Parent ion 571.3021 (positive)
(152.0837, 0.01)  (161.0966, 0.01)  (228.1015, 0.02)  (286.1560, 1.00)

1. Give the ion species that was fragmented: [2M+H]+
2. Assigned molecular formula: C16H19N3O2
3. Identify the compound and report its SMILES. COc1ccc2c(c1)CCN(c1cc(O)nc(C)n1)CC2
4. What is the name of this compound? 6-(7-methoxy-2,3,4,5-tetrahydro-1H-3-benzazepin-3-yl)-2-methylpyrimidin-4-ol
5. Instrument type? Bruker timsTOF Pro 2
6. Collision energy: 20/40/60 eV combined
7. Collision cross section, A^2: 241.7
